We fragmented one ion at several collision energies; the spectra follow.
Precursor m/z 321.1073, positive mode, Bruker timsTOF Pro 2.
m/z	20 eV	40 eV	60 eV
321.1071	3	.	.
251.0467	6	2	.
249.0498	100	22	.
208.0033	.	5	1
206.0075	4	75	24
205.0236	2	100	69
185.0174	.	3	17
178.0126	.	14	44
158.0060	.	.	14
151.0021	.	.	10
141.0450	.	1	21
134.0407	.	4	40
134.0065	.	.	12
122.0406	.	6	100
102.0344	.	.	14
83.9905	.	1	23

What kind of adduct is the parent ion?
[M+H]+
Fragment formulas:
249.0498 C12H10FN2OS+, 206.0075 C10H5FNOS+, 205.0236 C10H6FN2S+, 178.0126 C9H5FNS+, 158.0060 C9H4NS+, 83.9905 C3H2NS+
Which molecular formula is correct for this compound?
C16H17FN2O2S
Propose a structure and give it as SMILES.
CC1(C)COCCN1C(=O)c1csc(-c2ccccc2F)n1
Which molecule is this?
4-[2-(2-fluorophenyl)-1,3-thiazole-4-carbonyl]-3,3-dimethylmorpholine
